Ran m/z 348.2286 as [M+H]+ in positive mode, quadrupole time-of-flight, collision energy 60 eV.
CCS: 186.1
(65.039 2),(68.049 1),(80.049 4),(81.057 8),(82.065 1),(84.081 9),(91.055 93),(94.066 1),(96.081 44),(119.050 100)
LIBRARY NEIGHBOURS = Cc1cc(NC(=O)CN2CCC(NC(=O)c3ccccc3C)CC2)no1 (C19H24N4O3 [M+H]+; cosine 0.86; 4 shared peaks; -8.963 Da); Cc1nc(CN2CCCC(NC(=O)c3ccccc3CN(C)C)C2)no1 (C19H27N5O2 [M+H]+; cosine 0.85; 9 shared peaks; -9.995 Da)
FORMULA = C19H29N3O3
GROUPS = amide; alcohol; tertiary amine; benzene ring; pyrrolidine
SMILES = N1(C)CCC(O)(CNC(=O)C(NC(=O)c2cccc(C)c2)C(C)C)C1
